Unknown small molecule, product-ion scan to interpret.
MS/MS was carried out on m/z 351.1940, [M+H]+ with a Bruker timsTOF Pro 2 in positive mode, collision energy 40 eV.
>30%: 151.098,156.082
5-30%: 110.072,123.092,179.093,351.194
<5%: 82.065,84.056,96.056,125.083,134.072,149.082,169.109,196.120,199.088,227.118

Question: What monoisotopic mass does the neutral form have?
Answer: 350.1855
Question: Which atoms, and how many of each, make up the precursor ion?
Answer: C19H23N6O+
Question: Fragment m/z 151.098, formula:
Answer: C7H11N4+
Question: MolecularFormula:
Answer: C19H22N6O
Question: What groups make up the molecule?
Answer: amide, tertiary amine, benzene ring, pyridine
Question: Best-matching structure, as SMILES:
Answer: Cc1nnc2n1CC(C(=O)NCCc1cccc3cccnc13)N(C)C2
